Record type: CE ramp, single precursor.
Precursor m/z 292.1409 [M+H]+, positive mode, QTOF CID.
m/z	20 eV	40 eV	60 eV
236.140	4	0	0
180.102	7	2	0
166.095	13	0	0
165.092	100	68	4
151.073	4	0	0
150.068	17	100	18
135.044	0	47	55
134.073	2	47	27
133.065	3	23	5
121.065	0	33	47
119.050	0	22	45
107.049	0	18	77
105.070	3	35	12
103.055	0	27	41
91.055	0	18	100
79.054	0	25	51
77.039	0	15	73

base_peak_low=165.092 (C10H13O2+); base_peak_high=91.055 (C7H7+)
Fragments: 165.092 C10H13O2+, 135.044 C8H7O2+, 133.065 C9H9O+, 121.065 C8H9O+, 119.050 C8H7O+, 107.049 C7H7O+, 105.070 C8H9+, 103.055 C8H7+
Formula: C13H17N5O3
Name: N-[2-(3,4-dimethoxyphenyl)ethyl]-2-(1H-1,2,3,4-tetrazol-1-yl)acetamide
Smiles: COc1ccc(CCNC(=O)Cn2cnnn2)cc1OC
